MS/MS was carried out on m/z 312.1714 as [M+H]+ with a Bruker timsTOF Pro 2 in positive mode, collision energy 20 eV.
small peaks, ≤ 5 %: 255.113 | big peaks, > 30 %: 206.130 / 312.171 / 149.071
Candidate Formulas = C18H21N3O2 (+2.4 ppm), C8H22FN9OS (-3.5 ppm), C15H25ClF3N (+4.4 ppm), C12H23F2N3O4 (-4.9 ppm); 24 CHNOPSFCl formulas within 10 ppm
Formula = C18H21N3O2
Smiles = CC1CN(C(=O)c2cc3n(n2)CCCC3)Cc2ccccc2O1
Name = 2-methyl-4-{4H,5H,6H,7H-pyrazolo[1,5-a]pyridine-2-carbonyl}-2,3,4,5-tetrahydro-1,4-benzoxazepine
